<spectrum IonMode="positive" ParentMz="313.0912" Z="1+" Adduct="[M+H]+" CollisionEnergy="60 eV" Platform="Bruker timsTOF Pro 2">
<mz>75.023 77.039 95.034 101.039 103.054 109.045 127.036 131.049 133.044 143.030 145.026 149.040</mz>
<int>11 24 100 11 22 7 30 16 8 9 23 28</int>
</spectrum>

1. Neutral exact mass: 312.0834
2. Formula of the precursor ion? C13H12F3N4O2+
3. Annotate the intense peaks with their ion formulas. 145.026 C7H4F3+, 127.036 C7H5F2+, 103.054 C8H7+, 95.034 C3H3N4+, 77.039 C6H5+
4. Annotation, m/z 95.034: C3H3N4+
5. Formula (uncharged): C13H11F3N4O2
6. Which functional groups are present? alcohol; nitrile; benzene ring; trifluoromethyl
7. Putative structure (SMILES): N#Cc1ncn(CC(O)COc2ccccc2C(F)(F)F)n1
